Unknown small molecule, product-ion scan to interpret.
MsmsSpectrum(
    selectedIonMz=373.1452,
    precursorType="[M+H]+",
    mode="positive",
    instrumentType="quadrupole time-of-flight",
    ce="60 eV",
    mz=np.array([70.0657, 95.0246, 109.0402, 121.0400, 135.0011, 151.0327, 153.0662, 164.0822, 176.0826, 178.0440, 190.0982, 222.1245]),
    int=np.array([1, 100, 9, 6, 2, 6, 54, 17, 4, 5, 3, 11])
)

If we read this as [M+H]+, the neutral should be 373.1452 - 1.0073 = 372.1379 Da.
Within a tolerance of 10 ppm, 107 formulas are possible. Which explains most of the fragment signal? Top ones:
C14H21FN6O3S -0.2 ppm, 100%
C17H20N6O2S +2.9 ppm, 100%
C13H20N6O7 -3.8 ppm, 100%
No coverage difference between C17H20N6O2S and C13H20N6O7 was observed; formula = C17H20N6O2S (+2.9 ppm, RDBE 11).
Assigned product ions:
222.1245 C11H16N3O2+, loss of C6H5N3S
178.0440 C8H8N3S+, loss of C9H13N3O2
164.0822 C8H10N3O+, loss of C9H11N3OS
153.0662 C7H9N2O2+, loss of C10H12N4S
121.0400 C6H5N2O+, loss of C11H16N4OS
109.0402 C5H5N2O+, loss of C12H16N4OS
95.0246 C4H3N2O+, loss of C13H18N4OS
Final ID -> COCCn1cc(C(=O)N2CCN(c3ncnc4sccc34)CC2)cn1 | C17H20N6O2S
